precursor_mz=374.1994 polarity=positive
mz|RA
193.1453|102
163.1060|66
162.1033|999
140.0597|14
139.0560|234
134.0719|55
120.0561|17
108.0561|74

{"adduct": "[M+H]+", "candidate_formulas": "C19H24FN5O2 (+1.9 ppm), C14H30F2N3O4P (-5.6 ppm), C15H30ClF2N3O3 (-6.0 ppm), C14H22F3N9 (-7.8 ppm); 53 CHNOPSFCl formulas within 10 ppm", "formula": "C19H24FN5O2", "rdbe": "10", "smiles": "COc1ccc(CNC(=O)N(C)C2CCCN(c3cccnn3)C2)cc1F", "instrument": "Bruker timsTOF Pro 2", "collision_energy": "40 eV", "ccs": "191.4"}
